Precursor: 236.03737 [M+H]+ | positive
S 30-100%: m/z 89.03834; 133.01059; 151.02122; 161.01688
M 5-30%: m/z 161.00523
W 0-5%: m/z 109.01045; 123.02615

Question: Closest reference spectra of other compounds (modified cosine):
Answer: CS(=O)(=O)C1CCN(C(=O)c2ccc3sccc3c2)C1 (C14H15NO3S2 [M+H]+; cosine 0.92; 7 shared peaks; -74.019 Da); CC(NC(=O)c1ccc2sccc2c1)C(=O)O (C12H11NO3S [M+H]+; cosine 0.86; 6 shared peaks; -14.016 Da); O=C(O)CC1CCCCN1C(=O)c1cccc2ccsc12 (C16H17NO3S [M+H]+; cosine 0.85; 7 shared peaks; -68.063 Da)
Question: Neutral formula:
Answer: C11H9NO3S
Question: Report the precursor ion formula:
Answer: C11H10NO3S+
Question: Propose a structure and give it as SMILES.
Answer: O=C(O)CNC(=O)c1ccc2sccc2c1
Question: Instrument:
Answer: Orbitrap ID-X
Question: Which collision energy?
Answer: 60% (normalized)
